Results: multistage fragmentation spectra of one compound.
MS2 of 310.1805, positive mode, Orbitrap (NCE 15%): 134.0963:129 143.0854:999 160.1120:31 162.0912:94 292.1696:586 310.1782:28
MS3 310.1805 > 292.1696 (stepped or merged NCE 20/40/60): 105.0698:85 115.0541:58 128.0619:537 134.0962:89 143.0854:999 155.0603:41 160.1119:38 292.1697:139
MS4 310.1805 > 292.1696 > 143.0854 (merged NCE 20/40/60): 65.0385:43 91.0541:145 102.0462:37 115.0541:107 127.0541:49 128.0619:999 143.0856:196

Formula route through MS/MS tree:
C20H24NO2+ -(H2O)-> C20H22NO+ -(C9H11NO)-> C11H11+
Q: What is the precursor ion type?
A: [M+H]+
Q: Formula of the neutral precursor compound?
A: C20H23NO2
Q: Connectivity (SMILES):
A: Cc1cccc(CC(=O)NCC2(O)CCc3ccccc3C2)c1
